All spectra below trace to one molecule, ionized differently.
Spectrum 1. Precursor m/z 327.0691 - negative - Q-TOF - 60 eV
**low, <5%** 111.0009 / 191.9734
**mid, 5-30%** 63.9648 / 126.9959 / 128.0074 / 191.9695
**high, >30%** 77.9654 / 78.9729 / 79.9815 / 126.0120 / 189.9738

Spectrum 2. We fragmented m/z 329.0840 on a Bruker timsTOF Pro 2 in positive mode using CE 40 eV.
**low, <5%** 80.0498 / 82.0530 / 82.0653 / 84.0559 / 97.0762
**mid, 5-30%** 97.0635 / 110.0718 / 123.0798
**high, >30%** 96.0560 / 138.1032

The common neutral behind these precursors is 328.0764 from 327.0691 as [M-H]-; 328.0767 from 329.0840 as [M+H]+.
- Candidate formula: C13H17ClN4O2S
- MS2 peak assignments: from the [M+H]+ precursor, 138.1032 C7H12N3+; 96.0560 C4H6N3+
- Resolved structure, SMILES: Cc1nnc(C(NS(=O)(=O)c2ccc(Cl)cc2)C(C)C)[nH]1
- Best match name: 4-chloro-N-[2-methyl-1-(5-methyl-4H-1,2,4-triazol-3-yl)propyl]benzene-1-sulfonamide
